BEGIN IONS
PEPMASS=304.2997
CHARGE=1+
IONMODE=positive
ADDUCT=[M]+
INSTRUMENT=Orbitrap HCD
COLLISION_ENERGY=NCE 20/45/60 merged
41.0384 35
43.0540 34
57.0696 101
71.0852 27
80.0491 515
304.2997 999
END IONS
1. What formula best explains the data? C21H38N+
2. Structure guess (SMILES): CCCCCCCCCCCCCCCC[n+]1ccccc1
3. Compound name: Cetylpyridinium
